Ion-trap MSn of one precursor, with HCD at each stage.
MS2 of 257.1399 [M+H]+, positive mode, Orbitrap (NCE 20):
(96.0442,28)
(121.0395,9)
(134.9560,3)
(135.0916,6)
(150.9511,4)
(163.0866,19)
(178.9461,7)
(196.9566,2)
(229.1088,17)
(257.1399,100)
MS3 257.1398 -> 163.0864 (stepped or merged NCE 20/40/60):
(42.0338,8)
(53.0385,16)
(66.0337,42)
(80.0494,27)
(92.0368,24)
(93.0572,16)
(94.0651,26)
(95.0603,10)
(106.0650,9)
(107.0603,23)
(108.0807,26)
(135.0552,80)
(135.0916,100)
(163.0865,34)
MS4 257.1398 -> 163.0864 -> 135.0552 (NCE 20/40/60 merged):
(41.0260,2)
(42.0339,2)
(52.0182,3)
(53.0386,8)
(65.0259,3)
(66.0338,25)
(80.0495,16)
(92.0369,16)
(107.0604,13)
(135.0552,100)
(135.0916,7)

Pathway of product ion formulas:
C14H17N4O+ -(C5H6N2)-> C9H11N2O+ -(C2H4)-> C7H7N2O+
{"formula": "C14H16N4O", "smiles": "Cn1ncc(C2CCC2)c1C(=O)Nc1ccncc1", "name": "4-cyclobutyl-1-methyl-N-(pyridin-4-yl)-1H-pyrazole-5-carboxamide"}
